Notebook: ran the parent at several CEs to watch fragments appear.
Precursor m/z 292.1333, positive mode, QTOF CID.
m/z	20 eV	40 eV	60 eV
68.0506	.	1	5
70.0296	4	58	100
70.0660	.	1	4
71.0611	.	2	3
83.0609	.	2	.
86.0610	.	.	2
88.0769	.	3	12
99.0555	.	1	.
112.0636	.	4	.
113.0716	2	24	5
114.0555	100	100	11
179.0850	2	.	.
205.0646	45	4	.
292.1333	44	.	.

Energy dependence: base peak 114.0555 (C5H8NO2+) at low CE -> 70.0296 (C3H4NO+) at high CE.
Adduct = [M+H]+
Fragments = 205.0646 C7H13N2O3S+; 114.0555 C5H8NO2+; 113.0716 C5H9N2O+; 88.0769 C4H10NO+; 70.0296 C3H4NO+
Formula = C11H21N3O4S
Smiles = CCS(=O)(=O)N1CCN(C(=O)N2CCOCC2)CC1
